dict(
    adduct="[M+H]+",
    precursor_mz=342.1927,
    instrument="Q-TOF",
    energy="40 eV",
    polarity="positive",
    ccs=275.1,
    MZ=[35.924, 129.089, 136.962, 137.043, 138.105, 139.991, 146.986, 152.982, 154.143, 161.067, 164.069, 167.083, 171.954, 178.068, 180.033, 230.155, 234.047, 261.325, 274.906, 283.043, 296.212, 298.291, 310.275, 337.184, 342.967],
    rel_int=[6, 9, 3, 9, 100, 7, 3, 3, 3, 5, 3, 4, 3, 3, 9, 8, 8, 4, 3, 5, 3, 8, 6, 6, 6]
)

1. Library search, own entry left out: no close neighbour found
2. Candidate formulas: C18H23N5O2 (+0.7 ppm), C15H32FNO2S2 (-1.2 ppm), C10H27N7O4S (+2.6 ppm), C17H27NO6 (+4.6 ppm), C14H29ClFN3O3 (-8.0 ppm); 32 CHNOPSFCl formulas within 10 ppm
3. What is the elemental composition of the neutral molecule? C18H23N5O2
4. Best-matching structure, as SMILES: CN(C)c1cnccc1NC(=O)NC(c1ccc(OC)nc1)C1CC1
